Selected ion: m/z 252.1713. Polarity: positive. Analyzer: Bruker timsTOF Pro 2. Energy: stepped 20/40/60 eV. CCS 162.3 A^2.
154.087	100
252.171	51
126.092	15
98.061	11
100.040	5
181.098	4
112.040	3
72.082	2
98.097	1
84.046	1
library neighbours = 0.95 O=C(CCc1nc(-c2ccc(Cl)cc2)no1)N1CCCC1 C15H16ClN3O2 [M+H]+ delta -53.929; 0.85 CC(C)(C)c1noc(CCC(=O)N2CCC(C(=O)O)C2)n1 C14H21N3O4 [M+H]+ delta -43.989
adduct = [M+H]+
candidate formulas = C10H22FN3O3 (-2.0 ppm), C13H21N3O2 (+2.6 ppm), C11H26NO3P (-4.0 ppm); 5 CHNOPSFCl formulas within 10 ppm
formula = C13H21N3O2
fragments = 181.098 C9H13N2O2+; 126.092 C7H12NO+; 98.061 C5H8NO+
neutral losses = C4H9N (pyrrolidine) to 181.098
smiles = CC(C)(C)c1noc(CCC(=O)N2CCCC2)n1
